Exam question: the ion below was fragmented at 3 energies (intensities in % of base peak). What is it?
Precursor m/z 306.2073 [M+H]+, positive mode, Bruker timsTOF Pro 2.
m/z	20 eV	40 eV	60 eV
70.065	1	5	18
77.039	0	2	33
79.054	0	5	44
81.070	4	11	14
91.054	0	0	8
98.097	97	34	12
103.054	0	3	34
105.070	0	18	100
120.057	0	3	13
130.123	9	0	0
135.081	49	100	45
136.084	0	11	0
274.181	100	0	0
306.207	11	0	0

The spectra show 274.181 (C17H24NO2+) as the strongest signal at low energy, with 105.070 (C8H9+) taking its place at high energy.
1. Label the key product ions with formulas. 274.181 C17H24NO2+; 135.081 C9H11O+; 120.057 C8H8O+; 105.070 C8H9+; 103.054 C8H7+; 98.097 C6H12N+; 81.070 C6H9+; 79.054 C6H7+
2. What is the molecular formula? C18H27NO3
3. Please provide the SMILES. COc1ccccc1C(C)CC(=O)NC(C)C1(OC)CCC1
4. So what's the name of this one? N-[1-(1-methoxycyclobutyl)ethyl]-3-(2-methoxyphenyl)butanamide
